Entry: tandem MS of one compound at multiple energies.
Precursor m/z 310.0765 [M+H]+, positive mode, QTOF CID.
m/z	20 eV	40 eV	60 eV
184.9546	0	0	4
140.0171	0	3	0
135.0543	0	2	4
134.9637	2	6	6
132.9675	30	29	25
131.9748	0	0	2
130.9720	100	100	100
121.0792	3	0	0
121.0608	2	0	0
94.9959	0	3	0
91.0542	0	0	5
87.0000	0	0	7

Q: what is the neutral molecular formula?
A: C14H16ClN3OS
Q: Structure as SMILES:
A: CCN(Cc1ccc(Cl)s1)C(=O)c1cc(C2CC2)[nH]n1
